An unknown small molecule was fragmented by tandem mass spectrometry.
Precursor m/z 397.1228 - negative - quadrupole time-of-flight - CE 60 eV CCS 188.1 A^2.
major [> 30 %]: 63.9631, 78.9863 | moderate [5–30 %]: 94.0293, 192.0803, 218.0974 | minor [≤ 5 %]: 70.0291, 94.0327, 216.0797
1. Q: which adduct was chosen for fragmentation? [M-H]-
2. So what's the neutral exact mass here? 398.1300
3. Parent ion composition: C21H21N2O4S-
4. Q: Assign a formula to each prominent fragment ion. 218.0974 C16H12N-, 192.0803 C14H10N-, 94.0293 C5H4NO-, 78.9863 CH3O2S-, 63.9631 O2S-
5. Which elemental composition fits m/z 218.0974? C16H12N-
6. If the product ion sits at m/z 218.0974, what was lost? C5H9NO4S
7. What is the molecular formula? C21H22N2O4S
8. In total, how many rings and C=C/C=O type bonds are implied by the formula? 12
9. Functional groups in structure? amide, sulfone, alcohol, benzene ring, indole
10. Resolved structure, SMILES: O=C(CCc1c(-c2ccccc2)[nH]c2ccccc12)NC1CS(=O)(=O)CC1O
11. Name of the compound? rac-N-[(3R,4R)-4-hydroxy-1,1-dioxo-1lambda6-thiolan-3-yl]-3-(2-phenyl-1H-indol-3-yl)propanamide
